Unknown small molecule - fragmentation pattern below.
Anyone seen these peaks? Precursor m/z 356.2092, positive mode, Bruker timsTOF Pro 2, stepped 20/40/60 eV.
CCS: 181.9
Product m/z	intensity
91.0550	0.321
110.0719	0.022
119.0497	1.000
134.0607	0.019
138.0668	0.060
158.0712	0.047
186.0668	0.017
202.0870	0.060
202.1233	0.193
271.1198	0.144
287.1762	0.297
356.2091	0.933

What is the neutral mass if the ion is [M+H]+? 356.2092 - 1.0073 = 355.2019 Da.
Accurate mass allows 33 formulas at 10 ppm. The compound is C19H25N5O2 (+3.1 ppm, 10 rings plus double bonds).
Assigned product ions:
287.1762 C17H23N2O2+, loss of C2H3N3
271.1198 C14H15N4O2+, loss of piperidine (C5H11N)
202.1233 C13H16NO+, loss of C6H10N4O
202.0870 C12H12NO2+, loss of C7H14N4
138.0668 C6H8N3O+, loss of C13H18N2O
119.0497 C8H7O+, loss of C11H19N5O
91.0550 C7H7+, loss of C12H19N5O2; benzyl/tropylium
Annotation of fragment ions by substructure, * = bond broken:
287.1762 *CCCC(=O)NCc1cccc(C(=O)N2CCCCC2)c1
271.1198 *C(=O)c1cccc(CNC(=O)CCCn2cncn2)c1
202.1233 *Cc1cccc(C(=O)N2CCCCC2)c1
202.0870 *CCCC(=O)NCc1cccc(C(*)=O)c1
The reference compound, O=C(CCCn1cncn1)NCc1cccc(C(=O)N2CCCCC2)c1, has the formula C19H25N5O2.
